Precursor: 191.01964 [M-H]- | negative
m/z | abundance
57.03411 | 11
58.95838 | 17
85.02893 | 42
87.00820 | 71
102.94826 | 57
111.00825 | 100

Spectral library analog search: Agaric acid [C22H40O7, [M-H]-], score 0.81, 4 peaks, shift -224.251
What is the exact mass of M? 192.0270
Which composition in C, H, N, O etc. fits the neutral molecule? C6H8O7
Chemotaxonomic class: Tricarboxylic acids and derivatives
SMILES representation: O=C(O)CC(O)(CC(=O)O)C(=O)O
Compound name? citric acid
MS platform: Orbitrap ID-X
Energy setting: NCE 30%
